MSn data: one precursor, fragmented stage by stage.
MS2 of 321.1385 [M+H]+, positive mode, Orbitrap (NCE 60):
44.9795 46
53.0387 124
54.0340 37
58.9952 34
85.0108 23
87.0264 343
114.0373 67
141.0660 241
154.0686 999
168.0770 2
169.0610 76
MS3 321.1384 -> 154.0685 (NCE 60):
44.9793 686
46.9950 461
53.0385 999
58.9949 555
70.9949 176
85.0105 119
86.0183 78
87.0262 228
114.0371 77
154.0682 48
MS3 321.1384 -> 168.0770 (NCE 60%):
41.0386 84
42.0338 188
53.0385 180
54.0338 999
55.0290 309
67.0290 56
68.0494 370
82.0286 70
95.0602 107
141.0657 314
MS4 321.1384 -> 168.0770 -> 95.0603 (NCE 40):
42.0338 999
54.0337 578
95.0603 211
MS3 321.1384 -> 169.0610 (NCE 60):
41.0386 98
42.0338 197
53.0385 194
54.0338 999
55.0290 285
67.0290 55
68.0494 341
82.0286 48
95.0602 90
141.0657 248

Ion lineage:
C15H21N4O2S+ -(C7H9N3O2)-> C8H12NS+
C15H21N4O2S+ -(C8H11NS)-> C7H10N3O2+ -(C2H3NO2)-> C5H7N2+
What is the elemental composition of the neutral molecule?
C15H20N4O2S
In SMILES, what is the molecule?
Cc1nc(C(=O)NC(C)(C)c2nc(C)c(C)s2)c(=O)[nH]c1C
